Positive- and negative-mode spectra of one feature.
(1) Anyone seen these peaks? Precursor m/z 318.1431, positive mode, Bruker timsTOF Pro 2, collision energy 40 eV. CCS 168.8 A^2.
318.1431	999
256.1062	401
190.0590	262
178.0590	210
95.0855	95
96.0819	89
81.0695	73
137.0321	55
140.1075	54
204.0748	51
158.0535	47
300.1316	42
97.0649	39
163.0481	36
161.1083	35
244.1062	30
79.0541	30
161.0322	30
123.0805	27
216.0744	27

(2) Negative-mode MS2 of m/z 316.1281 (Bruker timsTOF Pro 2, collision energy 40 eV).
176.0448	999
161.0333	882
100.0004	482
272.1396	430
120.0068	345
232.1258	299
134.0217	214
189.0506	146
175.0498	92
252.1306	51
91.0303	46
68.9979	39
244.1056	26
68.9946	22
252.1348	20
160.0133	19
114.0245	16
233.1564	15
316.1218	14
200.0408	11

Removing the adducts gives 317.1358 from 318.1431 as [M+H]+; 317.1354 from 316.1281 as [M-H]-.
MolecularFormula: C14H18F3N3O2. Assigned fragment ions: from the [M-H]- precursor, 272.1396 C13H17F3N3-; 232.1258 C13H15FN3-; 176.0448 C6H5F3N3-; 175.0498 C7H6F3N2-; 161.0333 C6H4F3N2-. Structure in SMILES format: Cc1nc(N2CCCC(CCC(=O)O)C2)cc(C(F)(F)F)n1.
